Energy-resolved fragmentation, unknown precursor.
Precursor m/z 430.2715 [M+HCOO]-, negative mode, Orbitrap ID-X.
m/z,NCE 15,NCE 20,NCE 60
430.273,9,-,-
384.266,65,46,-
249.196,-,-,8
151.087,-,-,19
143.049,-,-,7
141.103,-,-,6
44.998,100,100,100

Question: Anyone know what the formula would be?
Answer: C23H35N3O2
Question: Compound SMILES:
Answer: Cc1[nH]c(C(=O)N2CCC(CC(=O)NCCC3=CCCCC3)CC2)c(C)c1C
Question: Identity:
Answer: N-[2-(CYCLOHEX-1-EN-1-YL)ETHYL]-2-[1-(3,4,5-TRIMETHYL-1H-PYRROLE-2-CARBONYL)PIPERIDIN-4-YL]ACETAMIDE
